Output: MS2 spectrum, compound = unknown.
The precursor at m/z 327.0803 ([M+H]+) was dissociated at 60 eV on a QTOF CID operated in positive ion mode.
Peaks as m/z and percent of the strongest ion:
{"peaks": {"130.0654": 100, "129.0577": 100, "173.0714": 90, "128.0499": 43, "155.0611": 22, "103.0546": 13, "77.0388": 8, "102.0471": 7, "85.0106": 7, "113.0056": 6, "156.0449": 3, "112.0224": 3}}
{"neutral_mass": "326.0725", "precursor_ion": "C17H15N2O3S+", "fragments": "173.0714 C10H9N2O+; 130.0654 C9H8N+; 129.0577 C9H7N+", "diagnostic_ions": "77.0388 = phenyl", "formula": "C17H14N2O3S", "rdbe": "12", "groups": "carboxylic acid, amide, benzene ring, pyridine, thiophene", "smiles": "s1cccc1C(CC(=O)O)NC(=O)c1ccc2ncccc2c1"}
